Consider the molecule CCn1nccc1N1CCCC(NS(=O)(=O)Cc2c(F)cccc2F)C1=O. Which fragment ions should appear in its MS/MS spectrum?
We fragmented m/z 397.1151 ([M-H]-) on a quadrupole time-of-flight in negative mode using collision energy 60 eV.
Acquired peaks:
mass=186.0020 | I=5
mass=184.9925 | I=6
mass=174.0719 | I=5
mass=160.0590 | I=13
mass=160.0548 | I=52
mass=149.0263 | I=6
mass=138.0385 | I=11
mass=134.0412 | I=15
mass=127.0402 | I=42
mass=127.0364 | I=64
mass=127.0336 | I=17
mass=108.0565 | I=23
mass=108.0536 | I=6
mass=96.0480 | I=9
mass=82.0414 | I=31
mass=63.9630 | I=100
